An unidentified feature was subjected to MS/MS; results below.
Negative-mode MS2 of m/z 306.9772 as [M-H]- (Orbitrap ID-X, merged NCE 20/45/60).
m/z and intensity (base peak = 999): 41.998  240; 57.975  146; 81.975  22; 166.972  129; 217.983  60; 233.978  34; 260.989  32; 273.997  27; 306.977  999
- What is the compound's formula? C13H9ClN2OS2
- What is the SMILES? CSc1nc2scc(-c3ccc(Cl)cc3)c2c(=O)[nH]1
